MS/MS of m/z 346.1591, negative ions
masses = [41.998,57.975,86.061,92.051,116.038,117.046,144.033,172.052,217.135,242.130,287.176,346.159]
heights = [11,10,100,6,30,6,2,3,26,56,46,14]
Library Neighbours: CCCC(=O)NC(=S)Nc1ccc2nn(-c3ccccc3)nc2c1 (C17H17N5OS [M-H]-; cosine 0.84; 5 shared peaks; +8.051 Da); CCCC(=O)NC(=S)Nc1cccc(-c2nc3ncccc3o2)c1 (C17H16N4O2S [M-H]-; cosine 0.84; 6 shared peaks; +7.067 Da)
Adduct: [M-H]-
Neutral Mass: 347.1667
Formula: C18H25N3O2S
Precursor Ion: C18H24N3O2S-
Diagnostic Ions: 41.998 = cyanate
Groups: amide; aniline nitrogen; benzene ring
Smiles: CC(C)C(=O)NC(=S)Nc1ccc(C(=O)N2CCCCCC2)cc1
Instrument: Orbitrap ID-X, MSn scans merged into one pseudo-MS2
Collision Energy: NCE 20/30/40/60 merged
